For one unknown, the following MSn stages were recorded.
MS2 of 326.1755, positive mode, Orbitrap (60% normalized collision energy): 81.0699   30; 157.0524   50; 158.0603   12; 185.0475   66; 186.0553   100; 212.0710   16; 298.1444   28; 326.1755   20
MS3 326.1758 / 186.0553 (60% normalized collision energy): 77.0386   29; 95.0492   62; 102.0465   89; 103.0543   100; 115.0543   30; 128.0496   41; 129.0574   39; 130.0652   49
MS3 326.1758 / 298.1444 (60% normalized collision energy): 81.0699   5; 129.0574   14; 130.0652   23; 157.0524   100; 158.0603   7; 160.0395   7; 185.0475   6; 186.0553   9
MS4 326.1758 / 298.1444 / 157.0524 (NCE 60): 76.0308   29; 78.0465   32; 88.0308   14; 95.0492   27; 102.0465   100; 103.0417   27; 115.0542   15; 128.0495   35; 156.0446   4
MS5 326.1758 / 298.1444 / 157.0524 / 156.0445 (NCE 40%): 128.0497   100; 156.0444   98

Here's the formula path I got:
C20H24NO3+, minus C9H16O gives C11H8NO2+
C20H24NO3+, minus C2H4 gives C18H20NO3+, minus C8H13O2 gives C10H7NO+, minus H gives C10H6NO+
adduct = [M+H]+
formula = C20H23NO3
class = Quinolones and derivatives
smiles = COC1CCC(C(=O)c2ccc3nc4c(cc3c2)CCCO4)CC1
